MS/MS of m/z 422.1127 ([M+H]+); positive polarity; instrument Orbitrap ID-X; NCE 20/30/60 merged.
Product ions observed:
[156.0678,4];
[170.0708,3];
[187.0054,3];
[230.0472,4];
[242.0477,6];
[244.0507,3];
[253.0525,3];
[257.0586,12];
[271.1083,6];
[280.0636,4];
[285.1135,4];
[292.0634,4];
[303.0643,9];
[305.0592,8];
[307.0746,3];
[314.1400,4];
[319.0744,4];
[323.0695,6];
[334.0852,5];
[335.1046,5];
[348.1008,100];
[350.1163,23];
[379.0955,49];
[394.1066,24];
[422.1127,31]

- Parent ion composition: C20H17ClN7O2+
- Can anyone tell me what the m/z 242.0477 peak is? C13H9ClN3+
- Provide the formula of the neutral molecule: C20H16ClN7O2
- Identify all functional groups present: carboxylic acid, benzene ring, pyrimidine, aryl chloride
- Can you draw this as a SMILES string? CN(CC(=O)O)c1ncc(-c2nnnn2-c2ccccc2)c(-c2ccc(Cl)cc2)n1
